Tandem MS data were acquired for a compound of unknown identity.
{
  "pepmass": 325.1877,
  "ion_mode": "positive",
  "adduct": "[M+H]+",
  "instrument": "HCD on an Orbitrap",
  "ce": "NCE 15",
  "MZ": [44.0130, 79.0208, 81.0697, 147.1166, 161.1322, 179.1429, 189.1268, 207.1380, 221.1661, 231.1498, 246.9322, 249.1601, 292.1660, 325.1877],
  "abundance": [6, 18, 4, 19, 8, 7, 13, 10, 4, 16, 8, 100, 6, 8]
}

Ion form [M+H]+; neutral M computed as 325.1877 - 1.0073 = 324.1804.
How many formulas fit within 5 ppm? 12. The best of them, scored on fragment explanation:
C12H25FN4O5 -1.5 ppm, 67%
C15H24N4O4 +2.1 ppm, 88%
C16H20N8 -2.1 ppm, 20%
C13H26F2N4OS +2.7 ppm, 19%
C10H25ClN8O2 +4.7 ppm, 59%
Formula C15H24N4O4 matches the most product ion signal (+2.1 ppm, 6 rings plus double bonds).
MS2 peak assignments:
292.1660 C15H22N3O3+, loss of H3NO
249.1601 C14H21N2O2+, loss of CH4N2O2
231.1498 C14H19N2O+, loss of CH6N2O3
221.1661 C13H21N2O+, loss of C2H4N2O3
179.1429 C12H19O+, loss of C3H6N4O3
161.1322 C12H17+, loss of C3H8N4O4
81.0697 C6H9+, loss of C9H16N4O4
44.0130 CH2NO+, loss of C14H23N3O3
Portions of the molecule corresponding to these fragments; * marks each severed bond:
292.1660 *C(=O)CC(CCCC1CCCCC1)c1nc(C(N)=O)no1
221.1661 *CC(CCCC1CCCCC1)c1nc(*)no1
179.1429 *C(=O)CC(*)CCCC1CCCCC1
81.0697 *C1CCCCC1
With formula C15H24N4O4, the structure that explains the spectrum is N(O)C(=O)CC(CCCC1CCCCC1)c1nc(C(N)=O)no1.
